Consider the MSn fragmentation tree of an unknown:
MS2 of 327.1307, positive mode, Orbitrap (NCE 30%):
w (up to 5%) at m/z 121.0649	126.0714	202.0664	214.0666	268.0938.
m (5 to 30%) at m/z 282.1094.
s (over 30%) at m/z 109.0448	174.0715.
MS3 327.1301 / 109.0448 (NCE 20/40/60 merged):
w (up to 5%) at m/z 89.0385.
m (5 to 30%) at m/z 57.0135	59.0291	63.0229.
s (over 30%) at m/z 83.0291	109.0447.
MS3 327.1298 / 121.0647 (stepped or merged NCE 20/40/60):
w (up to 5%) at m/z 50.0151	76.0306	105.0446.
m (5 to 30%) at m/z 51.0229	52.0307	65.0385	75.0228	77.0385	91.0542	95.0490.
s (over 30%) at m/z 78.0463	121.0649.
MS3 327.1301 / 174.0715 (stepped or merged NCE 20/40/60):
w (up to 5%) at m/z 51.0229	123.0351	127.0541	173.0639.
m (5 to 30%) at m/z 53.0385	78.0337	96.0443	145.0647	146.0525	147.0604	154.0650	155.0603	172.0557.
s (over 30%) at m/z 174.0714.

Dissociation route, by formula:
C19H17F2N2O+, minus C12H11FN2O gives C7H6F+
C19H17F2N2O+, minus C8H8FNO gives C11H9FN+
adduct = [M+H]+
formula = C19H16F2N2O
name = 2-[1-(4-FLUOROPHENYL)-1H-PYRROL-2-YL]-N-[(4-FLUOROPHENYL)METHYL]ACETAMIDE
smiles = O=C(Cc1cccn1-c1ccc(F)cc1)NCc1ccc(F)cc1
